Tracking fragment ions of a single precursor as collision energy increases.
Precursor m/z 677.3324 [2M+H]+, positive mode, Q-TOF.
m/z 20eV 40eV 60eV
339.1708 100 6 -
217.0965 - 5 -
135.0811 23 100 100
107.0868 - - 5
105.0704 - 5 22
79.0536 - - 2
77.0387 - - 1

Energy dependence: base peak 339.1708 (C20H23N2O3+) at low CE -> 135.0811 (C9H11O+) at high CE.
{"formula": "C20H22N2O3", "smiles": "COc1ccc(C)cc1CN(C)C(=O)CC1C(=O)Nc2ccccc21"}
